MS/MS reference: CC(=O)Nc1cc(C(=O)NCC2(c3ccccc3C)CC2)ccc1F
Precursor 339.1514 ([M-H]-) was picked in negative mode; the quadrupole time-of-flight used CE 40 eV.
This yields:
**LARGE [above 30% of base peak]** 132.047,319.146 [C20H19N2O2-]
**MEDIUM [5-30%]** 131.037 [C8H5NO-],187.053
CCS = 194.2
